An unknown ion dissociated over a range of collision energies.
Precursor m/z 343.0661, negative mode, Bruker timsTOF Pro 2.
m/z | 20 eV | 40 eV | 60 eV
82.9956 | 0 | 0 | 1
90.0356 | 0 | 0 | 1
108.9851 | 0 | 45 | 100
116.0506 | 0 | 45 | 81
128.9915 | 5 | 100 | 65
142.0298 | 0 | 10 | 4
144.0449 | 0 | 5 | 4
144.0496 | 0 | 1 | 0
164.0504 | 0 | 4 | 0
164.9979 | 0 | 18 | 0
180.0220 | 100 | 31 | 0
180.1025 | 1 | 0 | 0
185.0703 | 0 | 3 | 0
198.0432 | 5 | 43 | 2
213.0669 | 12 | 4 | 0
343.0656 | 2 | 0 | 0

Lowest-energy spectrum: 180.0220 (C9H7ClNO-) on top. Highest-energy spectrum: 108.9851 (C6H2Cl-) on top.
Q: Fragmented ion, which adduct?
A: [M-H]-
Q: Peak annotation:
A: 213.0669 C12H9N2O2-; 198.0432 C11H6N2O2-; 180.0220 C9H7ClNO-; 164.9979 C8H4ClNO-; 128.9915 C6H3ClF-; 116.0506 C8H6N-; 108.9851 C6H2Cl-
Q: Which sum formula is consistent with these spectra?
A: C18H14ClFN2O2
Q: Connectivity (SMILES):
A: C#Cc1cccc(NC(=O)CN(C)C(=O)c2ccc(Cl)cc2F)c1
